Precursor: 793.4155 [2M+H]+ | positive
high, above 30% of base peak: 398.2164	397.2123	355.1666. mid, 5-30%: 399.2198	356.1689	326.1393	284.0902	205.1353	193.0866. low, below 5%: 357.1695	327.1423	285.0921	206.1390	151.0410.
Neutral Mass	396.2049
Formula	C23H28N2O4
Rdbe	11
Smiles	COc1ccc(C(=O)Nc2cc(C(=O)NCC3CC3)ccc2C)c(OC(C)C)c1
Instrument	Bruker timsTOF Pro 2
Collision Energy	40 eV
Ccs	285.9
